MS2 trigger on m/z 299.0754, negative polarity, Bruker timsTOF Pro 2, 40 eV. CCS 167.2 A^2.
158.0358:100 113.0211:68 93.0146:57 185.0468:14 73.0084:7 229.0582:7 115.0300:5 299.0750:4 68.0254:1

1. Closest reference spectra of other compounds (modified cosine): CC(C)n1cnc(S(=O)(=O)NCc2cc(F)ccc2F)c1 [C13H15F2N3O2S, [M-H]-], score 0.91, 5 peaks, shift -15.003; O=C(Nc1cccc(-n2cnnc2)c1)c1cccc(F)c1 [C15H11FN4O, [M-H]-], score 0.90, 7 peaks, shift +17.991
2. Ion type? [M-H]-
3. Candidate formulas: C15H10F2N4O (+1.4 ppm), C12H11F3N4O2 (-2.4 ppm), C9H15ClF2N4O3 (+8.7 ppm); 50 CHNOPSFCl formulas within 10 ppm
4. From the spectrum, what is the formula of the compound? C15H10F2N4O
5. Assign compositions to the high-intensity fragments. 185.0468 C9H5N4O-, 113.0211 C6H3F2-, 93.0146 C6H2F-, 73.0084 C6H-
6. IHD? 12
7. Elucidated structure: O=C(Nc1cccc(-n2cnnc2)c1)c1cc(F)cc(F)c1
